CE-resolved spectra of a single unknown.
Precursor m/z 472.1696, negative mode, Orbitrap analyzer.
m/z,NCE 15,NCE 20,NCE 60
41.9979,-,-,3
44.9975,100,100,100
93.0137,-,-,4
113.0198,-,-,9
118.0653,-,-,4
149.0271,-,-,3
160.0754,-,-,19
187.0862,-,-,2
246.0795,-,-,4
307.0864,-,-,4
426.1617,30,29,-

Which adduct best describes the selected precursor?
[M+HCOO]-
Formula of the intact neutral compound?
C23H23F2N3O3
SMILES:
CC(=O)Nc1ccc2c(c1)CN(C(=O)c1c(F)cccc1F)C(C(=O)N1CCCC1)C2
State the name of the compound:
N-[2-(2,6-DIFLUOROBENZOYL)-3-(PYRROLIDINE-1-CARBONYL)-1,2,3,4-TETRAHYDROISOQUINOLIN-7-YL]ACETAMIDE
